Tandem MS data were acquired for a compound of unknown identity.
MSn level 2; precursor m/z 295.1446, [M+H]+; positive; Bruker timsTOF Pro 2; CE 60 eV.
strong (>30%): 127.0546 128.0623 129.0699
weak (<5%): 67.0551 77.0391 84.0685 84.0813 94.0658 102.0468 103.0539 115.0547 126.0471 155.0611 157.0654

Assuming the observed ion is [M+H]+, M is 295.1446 - 1.0073 = 294.1373 Da.
formula_candidates=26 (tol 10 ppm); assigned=C18H18N2O2; error=+1.7 ppm; rdbe=11
Going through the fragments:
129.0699 C10H9+, loss of C8H10N2O2
128.0623 C10H8+, loss of C8H11N2O2
127.0546 C10H7+, loss of C8H12N2O2
115.0547 C9H7+, loss of C9H12N2O2
Cleaved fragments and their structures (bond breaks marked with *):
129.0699 *C1C2Cc3ccccc3C12
128.0623 *C1C2Cc3ccccc3C12
127.0546 *C1C2Cc3ccccc3C12
115.0547 *C1Cc2ccccc2C1*
Assigned: N-(4,5,6,7-tetrahydro-1,2-benzoxazol-3-yl)-1H,1aH,6H,6aH-cyclopropa[a]indene-1-carboxamide / C18H18N2O2 / O=C(Nc1noc2c1CCCC2)C1C2Cc3ccccc3C21
